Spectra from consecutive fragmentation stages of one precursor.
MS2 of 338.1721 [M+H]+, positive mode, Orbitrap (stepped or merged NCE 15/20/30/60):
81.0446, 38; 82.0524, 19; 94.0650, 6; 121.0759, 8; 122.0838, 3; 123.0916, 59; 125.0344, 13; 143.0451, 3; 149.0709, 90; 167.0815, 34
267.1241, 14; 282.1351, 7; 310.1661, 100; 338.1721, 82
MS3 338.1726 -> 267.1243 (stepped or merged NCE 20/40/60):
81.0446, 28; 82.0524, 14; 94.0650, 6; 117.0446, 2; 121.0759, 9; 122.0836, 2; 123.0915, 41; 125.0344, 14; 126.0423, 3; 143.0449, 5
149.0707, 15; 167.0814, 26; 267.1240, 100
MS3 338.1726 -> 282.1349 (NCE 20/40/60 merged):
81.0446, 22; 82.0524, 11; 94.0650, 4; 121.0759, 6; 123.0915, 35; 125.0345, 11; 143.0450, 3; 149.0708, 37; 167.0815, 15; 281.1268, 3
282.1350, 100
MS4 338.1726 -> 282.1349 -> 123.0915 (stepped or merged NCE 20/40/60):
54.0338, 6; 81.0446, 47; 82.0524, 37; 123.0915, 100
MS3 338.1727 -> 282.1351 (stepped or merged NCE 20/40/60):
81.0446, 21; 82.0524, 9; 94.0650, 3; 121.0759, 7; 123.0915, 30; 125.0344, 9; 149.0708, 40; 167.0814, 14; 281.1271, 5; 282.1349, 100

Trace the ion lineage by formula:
C17H20N7O+ -(C2H4N2)-> C15H16N5O+ -(C8H5N3O)-> C7H11N2+
Determine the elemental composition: C17H19N7O. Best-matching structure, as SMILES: CCn1nnnc1-c1cccc(NC(=O)c2cnc3n2CCCC3)c1.
